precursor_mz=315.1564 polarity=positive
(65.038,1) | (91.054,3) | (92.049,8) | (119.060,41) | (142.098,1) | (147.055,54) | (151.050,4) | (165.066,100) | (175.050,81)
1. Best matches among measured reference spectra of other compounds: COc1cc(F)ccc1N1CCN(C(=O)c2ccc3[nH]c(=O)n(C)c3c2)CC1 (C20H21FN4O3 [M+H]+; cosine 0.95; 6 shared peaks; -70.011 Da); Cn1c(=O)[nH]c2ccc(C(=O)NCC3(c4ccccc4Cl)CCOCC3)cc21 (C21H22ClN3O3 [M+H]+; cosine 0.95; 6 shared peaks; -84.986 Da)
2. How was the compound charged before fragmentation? [M+H]+
3. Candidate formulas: C15H18N6O2 (0.0 ppm), C20H20F2O (+2.9 ppm), C10H21F3N6S (-3.0 ppm), C13H28FO3PS (+3.3 ppm), C20H23FS (-4.2 ppm); 20 CHNOPSFCl formulas within 5 ppm
4. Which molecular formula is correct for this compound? C15H18N6O2
5. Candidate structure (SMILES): CC(C)c1n[nH]c(CNC(=O)c2ccc3[nH]c(=O)n(C)c3c2)n1
6. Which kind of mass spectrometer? Orbitrap ID-X
7. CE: NCE 60
